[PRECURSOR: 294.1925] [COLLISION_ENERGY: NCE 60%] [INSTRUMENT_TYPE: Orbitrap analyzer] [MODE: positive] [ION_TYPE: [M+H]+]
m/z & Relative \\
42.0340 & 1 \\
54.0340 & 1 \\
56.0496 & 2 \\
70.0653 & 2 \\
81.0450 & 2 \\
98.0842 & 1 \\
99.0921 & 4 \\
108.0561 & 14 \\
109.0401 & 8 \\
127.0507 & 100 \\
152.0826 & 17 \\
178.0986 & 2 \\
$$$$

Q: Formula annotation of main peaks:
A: 109.0401 C5H5N2O+, 108.0561 C5H6N3+, 99.0921 C5H11N2+
Q: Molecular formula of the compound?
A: C14H23N5O2
Q: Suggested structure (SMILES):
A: CC(C)NC(=O)CN1CCN(C(=O)c2cn(C)cn2)CC1
